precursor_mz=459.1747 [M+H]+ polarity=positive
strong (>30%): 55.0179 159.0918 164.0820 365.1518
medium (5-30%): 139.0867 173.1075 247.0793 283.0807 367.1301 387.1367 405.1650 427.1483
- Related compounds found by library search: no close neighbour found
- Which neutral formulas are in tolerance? C22H21F3N6O2 (-0.8 ppm), C17H27FN8O2S2 (-1.8 ppm), C18H33Cl2FN4O2S (-2.4 ppm), C19H22F4N6O3 (-3.3 ppm), C22H27ClN6OS (+4.1 ppm); 135 CHNOPSFCl formulas within 5 ppm
- Which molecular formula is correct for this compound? C22H21F3N6O2
- PRECURSOR_FORMULA: C22H22F3N6O2+
- Any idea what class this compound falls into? Benzenoids > Benzene and substituted derivatives > Anilides
- Identify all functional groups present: amide; methoxy; aniline nitrogen; benzene ring; pyridine; pyrimidine; trifluoromethyl
- Elucidated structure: c1nc(OC)cc(Nc2ncc(C(F)(F)F)c(Nc3ccc(C)cc3NC(=O)C=C)n2)c1C
- Instrument: Orbitrap ID-X
- Energy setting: NCE 45
